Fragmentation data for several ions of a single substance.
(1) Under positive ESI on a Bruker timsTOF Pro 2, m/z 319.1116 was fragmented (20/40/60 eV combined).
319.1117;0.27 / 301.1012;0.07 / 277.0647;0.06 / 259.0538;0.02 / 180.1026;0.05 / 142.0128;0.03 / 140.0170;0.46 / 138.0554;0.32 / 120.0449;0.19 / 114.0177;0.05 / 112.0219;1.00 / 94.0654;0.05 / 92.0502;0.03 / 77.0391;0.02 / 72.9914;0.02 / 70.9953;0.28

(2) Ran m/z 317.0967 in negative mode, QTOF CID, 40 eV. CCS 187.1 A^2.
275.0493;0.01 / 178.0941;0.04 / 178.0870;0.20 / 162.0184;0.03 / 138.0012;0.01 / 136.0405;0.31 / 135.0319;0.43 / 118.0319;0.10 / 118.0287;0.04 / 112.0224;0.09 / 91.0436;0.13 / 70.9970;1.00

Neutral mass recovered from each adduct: 318.1043 from 319.1116 as [M+H]+; 318.1040 from 317.0967 as [M-H]-.
FORMULA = C16H18N2O3S
FRAGMENTS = from the [M-H]- precursor, 178.0870 C10H12NO2-; 136.0405 C7H6NO2-; 135.0319 C7H5NO2-; 112.0224 C5H6NS-; 91.0436 C6H5N-
SMILES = Cc1nc(CC(=O)Nc2ccc(C(=O)OC(C)C)cc2)cs1
